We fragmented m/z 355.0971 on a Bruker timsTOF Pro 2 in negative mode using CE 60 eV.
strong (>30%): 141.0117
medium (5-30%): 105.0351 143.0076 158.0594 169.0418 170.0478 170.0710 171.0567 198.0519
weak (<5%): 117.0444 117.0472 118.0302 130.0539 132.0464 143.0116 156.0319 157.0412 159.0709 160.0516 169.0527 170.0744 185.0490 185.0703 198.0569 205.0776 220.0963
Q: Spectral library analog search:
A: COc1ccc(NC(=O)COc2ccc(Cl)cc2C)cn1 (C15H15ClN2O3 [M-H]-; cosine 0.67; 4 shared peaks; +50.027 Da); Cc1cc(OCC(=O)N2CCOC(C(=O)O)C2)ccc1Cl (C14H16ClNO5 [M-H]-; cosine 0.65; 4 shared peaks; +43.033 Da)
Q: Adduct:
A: [M-H]-
Q: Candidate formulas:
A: C15H20N2O6S (+0.5 ppm), C18H17ClN4O2 (+1.0 ppm), C15H18ClFN4O3 (-2.2 ppm), C10H20F4N2O5S (+4.1 ppm), C11H19F3N6S2 (-5.9 ppm); 110 CHNOPSFCl formulas within 10 ppm
Q: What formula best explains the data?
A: C18H17ClN4O2
Q: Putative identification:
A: 2-(2-chloro-5-methylphenoxy)-N-[4-(4H-1,2,4-triazol-3-yl)phenyl]propanamide
Q: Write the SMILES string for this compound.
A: [nH]1cnnc1-c1ccc(NC(=O)C(C)Oc2cc(C)ccc2Cl)cc1
